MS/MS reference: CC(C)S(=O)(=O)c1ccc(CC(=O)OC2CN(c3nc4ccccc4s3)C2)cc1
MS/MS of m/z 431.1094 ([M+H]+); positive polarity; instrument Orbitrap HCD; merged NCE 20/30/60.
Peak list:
107.049: 4% <C7H7O+>, 109.011: 3% <C6H5S+>, 130.065: 3%, 136.021: 3% <C7H6NS+>, 149.029: 14%, 151.032: 3% <C7H7N2S+>, 162.037: 19% <C9H8NS+>, 163.032: 5% <C8H7N2S+>, 187.032: 3% <C10H7N2S+>, 189.048: 100% <C10H9N2S+>, 207.059: 2% <C10H11N2OS+>, 371.052: 5% <C18H15N2O3S2+>, 389.062: 4% <C18H17N2O4S2+>, 431.109: 51% <C21H23N2O4S2+>
